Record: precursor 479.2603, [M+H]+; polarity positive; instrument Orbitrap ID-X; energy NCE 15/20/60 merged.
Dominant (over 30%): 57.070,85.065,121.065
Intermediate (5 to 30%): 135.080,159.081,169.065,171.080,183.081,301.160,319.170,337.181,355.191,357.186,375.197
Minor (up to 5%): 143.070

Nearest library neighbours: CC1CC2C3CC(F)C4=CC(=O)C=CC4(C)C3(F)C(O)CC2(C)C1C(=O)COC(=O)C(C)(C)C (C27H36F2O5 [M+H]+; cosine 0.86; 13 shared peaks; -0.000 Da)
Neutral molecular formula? C27H36F2O5
Can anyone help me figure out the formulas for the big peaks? 319.170 C19H24FO3+, 159.081 C11H11O+, 121.065 C8H9O+, 85.065 C5H9O+, 57.070 C4H9+
What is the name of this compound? diflucortolone valerate
What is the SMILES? CCCCC(=O)OCC(=O)C1C(C)CC2C3CC(F)C4=CC(=O)C=CC4(C)C3(F)C(O)CC21C
